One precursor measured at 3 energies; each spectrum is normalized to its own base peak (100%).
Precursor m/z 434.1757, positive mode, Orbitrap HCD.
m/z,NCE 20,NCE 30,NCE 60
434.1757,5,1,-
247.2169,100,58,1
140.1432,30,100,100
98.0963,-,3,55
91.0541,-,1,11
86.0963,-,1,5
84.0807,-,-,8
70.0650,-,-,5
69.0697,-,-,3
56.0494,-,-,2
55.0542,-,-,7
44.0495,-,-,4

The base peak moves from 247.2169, C16H27N2+, at the lowest energy to 140.1432, C9H18N+, at the highest.
Adduct: [M+H]+
Fragments: 247.2169 C16H27N2+, 140.1432 C9H18N+, 98.0963 C6H12N+, 91.0541 C7H7+
Formula: C23H29Cl2N3O
Smiles: Clc1cc(NC(=O)N(Cc2ccccc2)C2CCN(CCCC)CC2)ccc1Cl
Name: NAcM-OPT
